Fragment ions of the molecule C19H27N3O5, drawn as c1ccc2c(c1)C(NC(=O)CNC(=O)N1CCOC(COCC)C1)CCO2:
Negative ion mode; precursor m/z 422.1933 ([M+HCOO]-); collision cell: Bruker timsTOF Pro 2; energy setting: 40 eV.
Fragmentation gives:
>30%: [231.078 [C12H11N2O3-]]
5-30%: [99.021 [C3H3N2O2-] / 120.046 [C7H6NO-] / 203.046 [C10H7N2O3-]]
<5%: [93.034 [C6H5O-] / 148.076 [C9H10NO-] / 175.051 [C9H7N2O2-]]
CCS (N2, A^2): 195.7
